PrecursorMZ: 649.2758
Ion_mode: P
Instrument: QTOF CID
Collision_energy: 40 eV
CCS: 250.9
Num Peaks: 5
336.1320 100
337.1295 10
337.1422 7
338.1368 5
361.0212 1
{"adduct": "[2M+Na]+", "formula": "C17H19N3O3", "fragments": "336.1320 C17H19N3NaO3+"}
